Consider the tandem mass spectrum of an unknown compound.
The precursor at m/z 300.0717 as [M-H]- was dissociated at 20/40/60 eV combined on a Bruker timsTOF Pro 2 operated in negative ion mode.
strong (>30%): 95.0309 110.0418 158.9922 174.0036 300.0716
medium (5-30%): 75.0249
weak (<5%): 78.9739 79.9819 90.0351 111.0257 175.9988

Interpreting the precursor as [M-H]- gives M = 300.0717 + 1.0073, i.e. 301.0790 Da.
Accurate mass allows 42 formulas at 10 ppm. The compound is C13H16FNO4S (+1.9 ppm, 6 rings plus double bonds).
With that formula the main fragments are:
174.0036 C6H5FNO2S-, loss of C7H10O2
158.9922 C6H4FO2S-, loss of C7H11NO2
95.0309 C6H4F-, loss of C7H11NO4S
90.0351 C6H4N-, loss of C7H11FO4S
79.9819 H2NO2S-, loss of C13H13FO2
Structural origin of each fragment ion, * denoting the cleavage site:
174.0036 *NS(=O)(=O)c1cccc(F)c1
158.9922 *S(=O)(=O)c1cccc(F)c1
95.0309 *c1cccc(F)c1
79.9819 *NS(*)(=O)=O
Annotated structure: 1-(3-fluorobenzenesulfonamido)cyclohexane-1-carboxylic acid (C13H16FNO4S), O=C(O)C1(NS(=O)(=O)c2cccc(F)c2)CCCCC1
